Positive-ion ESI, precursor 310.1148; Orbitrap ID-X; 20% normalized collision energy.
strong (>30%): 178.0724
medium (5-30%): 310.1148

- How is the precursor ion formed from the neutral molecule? [M+H]+
- Proposed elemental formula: C12H15N5O5
- Best-matching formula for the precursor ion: C12H16N5O5+
- Main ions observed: 178.0724 C7H8N5O+
- What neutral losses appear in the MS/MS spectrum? C5H8O4 (an anhydropentose) to 178.0724
- RDBE: 8
- Give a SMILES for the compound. NC(=O)c1cn(C2OC(CO)C(O)C2O)c2ncnc(N)c12
- Exam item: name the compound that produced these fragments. sangivamycin
- Most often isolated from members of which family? Streptomycetaceae
